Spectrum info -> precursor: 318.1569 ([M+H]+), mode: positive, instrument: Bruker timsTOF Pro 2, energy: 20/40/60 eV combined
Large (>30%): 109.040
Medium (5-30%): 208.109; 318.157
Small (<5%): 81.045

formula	C15H19N5O3
smiles	CC1OCCN(C(=O)c2cn(C)cn2)C1c1nc(C2CC2)no1
